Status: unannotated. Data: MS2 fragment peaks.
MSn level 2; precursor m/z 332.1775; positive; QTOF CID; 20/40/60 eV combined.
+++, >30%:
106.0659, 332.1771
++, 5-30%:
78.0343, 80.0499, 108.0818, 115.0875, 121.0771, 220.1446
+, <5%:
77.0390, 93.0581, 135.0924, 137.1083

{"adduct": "[M+H]+", "neutral_mass": "331.1696", "diagnostic_ions": "77.0390 = phenyl", "formula": "C18H22FN3O2", "groups": "urea, benzene ring, pyridine, aryl fluoride", "smiles": "CC(CNC(=O)N(C)C(C)c1cccnc1)Oc1cccc(F)c1"}
